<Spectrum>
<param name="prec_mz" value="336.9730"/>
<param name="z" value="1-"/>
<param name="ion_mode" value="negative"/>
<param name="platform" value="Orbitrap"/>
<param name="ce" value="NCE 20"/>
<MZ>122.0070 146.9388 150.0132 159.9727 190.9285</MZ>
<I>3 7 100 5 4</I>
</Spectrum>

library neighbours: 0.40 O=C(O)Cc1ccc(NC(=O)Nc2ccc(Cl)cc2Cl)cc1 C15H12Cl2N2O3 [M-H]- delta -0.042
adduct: [M-H]-
candidate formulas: C11H6F3O7P (-0.1 ppm), C13H8Cl2N4OS (+2.0 ppm), C8H16ClO6PS2 (-3.5 ppm); 57 CHNOPSFCl formulas within 5 ppm
formula: C13H8Cl2N4OS
rdbe: 11
smiles: O=C(Nc1ccc(Cl)c(Cl)c1)Nc1ccc2nnsc2c1
name: BTdCPU
